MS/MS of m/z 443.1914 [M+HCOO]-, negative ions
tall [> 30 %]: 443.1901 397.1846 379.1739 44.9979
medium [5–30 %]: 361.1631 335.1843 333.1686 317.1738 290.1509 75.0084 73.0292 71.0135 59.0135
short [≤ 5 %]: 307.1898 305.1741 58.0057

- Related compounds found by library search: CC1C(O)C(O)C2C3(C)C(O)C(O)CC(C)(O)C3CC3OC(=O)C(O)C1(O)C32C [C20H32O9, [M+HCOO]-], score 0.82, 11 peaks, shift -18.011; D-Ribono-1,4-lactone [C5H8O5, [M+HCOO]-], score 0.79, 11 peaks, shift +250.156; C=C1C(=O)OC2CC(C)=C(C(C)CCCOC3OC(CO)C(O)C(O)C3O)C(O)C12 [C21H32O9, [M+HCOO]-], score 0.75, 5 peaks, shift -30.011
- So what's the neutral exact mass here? 398.1941
- Which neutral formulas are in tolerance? C15H31ClN4O6 (0.0 ppm), C21H29ClF2N2O (-1.1 ppm), C14H23FN10O3 (-1.7 ppm), C20H30O8 (-2.2 ppm), C17H30N6OS2 (+2.4 ppm); 45 CHNOPSFCl formulas within 5 ppm
- Formula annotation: C20H30O8
- Substructure-indicative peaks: 59.0135 = acetate or sugar cross-ring ion
- Class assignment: Lipids and lipid-like molecules > Prenol lipids > Terpene lactones
- Functional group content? lactone, alcohol
- What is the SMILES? CC1=C2CC3OC(=O)C(O)C4(O)C(C)C(O)C(O)C(C2(C)C(O)C(O)C1)C34C
- MS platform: Orbitrap ID-X
- Collision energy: stepped or merged NCE 20/30/60
